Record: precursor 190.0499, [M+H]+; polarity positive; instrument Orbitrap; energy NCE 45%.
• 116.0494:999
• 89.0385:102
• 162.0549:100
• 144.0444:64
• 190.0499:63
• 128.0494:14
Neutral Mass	189.0426
Formula	C10H7NO3
Fragments	162.0549 C9H8NO2+, 144.0444 C9H6NO+, 116.0494 C8H6N+
Smiles	O=C(O)c1coc(-c2ccccc2)n1
